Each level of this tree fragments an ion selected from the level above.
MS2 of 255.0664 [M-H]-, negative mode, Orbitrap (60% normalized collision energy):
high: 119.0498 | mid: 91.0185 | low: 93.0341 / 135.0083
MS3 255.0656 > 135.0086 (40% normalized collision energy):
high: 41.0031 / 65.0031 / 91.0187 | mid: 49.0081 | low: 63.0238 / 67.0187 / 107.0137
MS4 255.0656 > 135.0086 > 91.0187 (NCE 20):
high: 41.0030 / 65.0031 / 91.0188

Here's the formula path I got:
C15H11O4- -(C8H8O)-> C7H3O3- -(CO2)-> C6H3O-
FORMULA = C15H12O4
NP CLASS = Shikimates and Phenylpropanoids; Flavonoids; Chalcones
SMILES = c1(O)ccc(C(=O)C=Cc2ccc(O)cc2)c(O)c1
NAME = isoliquiritigenin
REPORTED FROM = Glycyrrhiza uralensis, Glycyrrhiza glabra, Glycyrrhiza inflata, among others
